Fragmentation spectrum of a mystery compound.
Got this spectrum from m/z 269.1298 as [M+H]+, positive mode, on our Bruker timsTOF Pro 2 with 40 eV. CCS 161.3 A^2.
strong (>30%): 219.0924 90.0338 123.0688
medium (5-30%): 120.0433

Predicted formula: C13H17FN2O3
Compound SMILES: COc1cc(C(=O)N2CC(F)CC2CO)cc(C)n1
